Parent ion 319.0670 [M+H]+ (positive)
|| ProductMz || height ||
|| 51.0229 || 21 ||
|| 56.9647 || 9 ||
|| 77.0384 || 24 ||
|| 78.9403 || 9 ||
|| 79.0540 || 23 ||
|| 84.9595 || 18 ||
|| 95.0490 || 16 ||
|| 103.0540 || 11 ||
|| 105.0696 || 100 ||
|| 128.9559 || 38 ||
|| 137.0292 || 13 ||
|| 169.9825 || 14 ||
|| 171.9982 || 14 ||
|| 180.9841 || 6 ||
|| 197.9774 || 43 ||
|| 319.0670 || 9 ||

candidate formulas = C11H12F2N4O3S (-0.3 ppm), C9H14F4N4S2 (+0.4 ppm), C16H15ClN2OS (+1.1 ppm), C14H8F6N2 (+1.7 ppm), C13H13ClF2N2O3 (+4.5 ppm); 37 CHNOPSFCl formulas within 5 ppm
formula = C16H15ClN2OS
fragments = 197.9774 C8H5ClNOS+; 171.9982 C7H7ClNS+; 169.9825 C7H5ClNS+; 137.0292 C7H7NS+; 105.0696 C8H9+; 103.0540 C8H7+; 79.0540 C6H7+; 77.0384 C6H5+
diagnostic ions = 77.0384 = phenyl
smiles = Cc1ccc(CNC(=O)c2cc3sc(Cl)cc3n2C)cc1
name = GNF-Pf-3298
instrument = Orbitrap ID-X, MSn scans merged into one pseudo-MS2
collision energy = NCE 20/30/40/60 merged
